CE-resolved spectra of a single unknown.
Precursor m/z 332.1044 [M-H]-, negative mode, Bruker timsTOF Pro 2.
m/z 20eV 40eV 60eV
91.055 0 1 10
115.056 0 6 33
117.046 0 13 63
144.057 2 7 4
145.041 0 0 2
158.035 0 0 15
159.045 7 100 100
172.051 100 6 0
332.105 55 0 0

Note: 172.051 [C9H6N3O-] is the top peak at low CE, replaced by 159.045 [C10H7O2-] once the energy is high.
FRAGMENTS	172.051 C9H6N3O-, 159.045 C10H7O2-, 117.046 C7H5N2-, 115.056 C9H7-
FORMULA	C19H15N3O3
SMILES	Cc1ccc2oc(C(=O)NCc3nc4ccccc4[nH]3)cc(=O)c2c1
